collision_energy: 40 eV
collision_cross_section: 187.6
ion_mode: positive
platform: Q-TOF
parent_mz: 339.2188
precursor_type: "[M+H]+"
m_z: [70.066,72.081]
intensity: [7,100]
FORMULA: C20H26N4O
PRECURSOR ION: C20H27N4O+
SMILES: CN(C)CCn1ccc(NC(=O)C2CC23CCCc2ccccc23)n1
